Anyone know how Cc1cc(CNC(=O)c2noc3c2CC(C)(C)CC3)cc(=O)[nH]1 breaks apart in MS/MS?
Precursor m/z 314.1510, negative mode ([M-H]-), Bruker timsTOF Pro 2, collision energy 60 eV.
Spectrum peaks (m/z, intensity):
strong (>30%): 150.092
medium (5-30%): 94.029 94.038 94.065
weak (<5%): 188.046
Collision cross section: 171.9
